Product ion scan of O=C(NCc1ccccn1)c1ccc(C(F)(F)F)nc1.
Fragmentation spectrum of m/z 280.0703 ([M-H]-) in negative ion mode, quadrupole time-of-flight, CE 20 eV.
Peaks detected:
ABUNDANT [> 30 %]: [146.0223 [C6H3F3N-]; 280.0705 [C13H9F3N3O-]]
LESS ABUNDANT [5–30 %]: [105.0463 [C6H5N2-]; 133.0408 [C7H5N2O-]]
